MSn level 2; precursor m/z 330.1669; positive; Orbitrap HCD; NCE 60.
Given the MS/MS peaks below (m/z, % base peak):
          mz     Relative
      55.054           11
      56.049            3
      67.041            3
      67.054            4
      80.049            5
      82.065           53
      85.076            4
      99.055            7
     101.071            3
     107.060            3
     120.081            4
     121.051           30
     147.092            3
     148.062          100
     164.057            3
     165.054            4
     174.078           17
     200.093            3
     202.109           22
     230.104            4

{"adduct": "[M+H]+", "formula": "C15H19N7O2", "smiles": "O=C1CN(C(=O)C2CCN(c3ccc4nncn4n3)CC2)CCN1"}
